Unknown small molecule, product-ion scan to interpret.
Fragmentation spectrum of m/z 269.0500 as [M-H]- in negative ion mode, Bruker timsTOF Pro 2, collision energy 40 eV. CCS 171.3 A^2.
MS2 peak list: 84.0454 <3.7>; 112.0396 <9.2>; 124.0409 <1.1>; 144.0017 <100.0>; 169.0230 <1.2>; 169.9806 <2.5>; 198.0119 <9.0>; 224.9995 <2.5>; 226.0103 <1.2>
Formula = C12H12ClFN2O2
Name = N-(4-chloro-3-fluorophenyl)-1-methyl-5-oxopyrrolidine-3-carboxamide
Smiles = c1(F)cc(NC(=O)C2CC(=O)N(C)C2)ccc1Cl
